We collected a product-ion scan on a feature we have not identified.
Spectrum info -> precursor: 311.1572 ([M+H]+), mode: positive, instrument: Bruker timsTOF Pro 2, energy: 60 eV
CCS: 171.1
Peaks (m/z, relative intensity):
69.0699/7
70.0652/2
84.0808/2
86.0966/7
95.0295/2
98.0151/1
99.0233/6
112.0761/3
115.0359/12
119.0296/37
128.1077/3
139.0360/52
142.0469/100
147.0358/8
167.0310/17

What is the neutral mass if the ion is [M+H]+? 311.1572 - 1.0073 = 310.1499 Da.
There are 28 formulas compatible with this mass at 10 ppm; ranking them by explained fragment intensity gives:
C16H20F2N2O2 +2.1 ppm, 100%
C9H17F3N8O +7.0 ppm, 54%
C11H18F4N6 -9.6 ppm, 52%
Final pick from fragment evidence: C16H20F2N2O2, at +2.1 ppm, RDBE 7.
Taking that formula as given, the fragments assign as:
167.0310 C9H5F2O+, loss of C7H16N2O
142.0469 C7H6F2N+, loss of C9H15NO2
139.0360 C8H5F2+, loss of C8H16N2O2
119.0296 C8H4F+, loss of C8H17FN2O2
115.0359 C6H5F2+, loss of C10H16N2O2
86.0966 C5H12N+, loss of C11H9F2NO2
69.0699 C5H9+, loss of C11H12F2N2O2
Each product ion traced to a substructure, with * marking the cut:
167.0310 *C(=O)CC(*)c1ccc(F)cc1F
142.0469 *NC(*)c1ccc(F)cc1F
139.0360 *CC(*)c1ccc(F)cc1F
115.0359 *c1ccc(F)cc1F
The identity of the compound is C(=O)(CC(NC(C)=O)c1ccc(F)cc1F)N1CCCC1C, formula C16H20F2N2O2.
